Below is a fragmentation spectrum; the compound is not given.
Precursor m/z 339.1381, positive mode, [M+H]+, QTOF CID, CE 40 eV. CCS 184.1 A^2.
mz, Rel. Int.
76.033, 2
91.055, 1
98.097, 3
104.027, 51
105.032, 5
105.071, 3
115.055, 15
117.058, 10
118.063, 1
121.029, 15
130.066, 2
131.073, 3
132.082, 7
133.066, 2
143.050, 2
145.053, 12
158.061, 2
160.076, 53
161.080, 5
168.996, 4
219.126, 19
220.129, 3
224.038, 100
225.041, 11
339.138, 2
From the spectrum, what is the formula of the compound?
C16H22N2O4S
Please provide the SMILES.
CC1CN(C(=O)c2ccc(S(=O)(=O)NC3CC3)cc2)CCCO1
